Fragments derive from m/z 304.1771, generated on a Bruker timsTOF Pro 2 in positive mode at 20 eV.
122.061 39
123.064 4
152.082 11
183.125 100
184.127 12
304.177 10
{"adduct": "[M+H]+", "neutral_mass": "303.1695", "formula": "C15H21N5O2", "smiles": "CCc1[nH]ccc1C(=O)N(C)CC1OCCC1c1ncn[nH]1"}
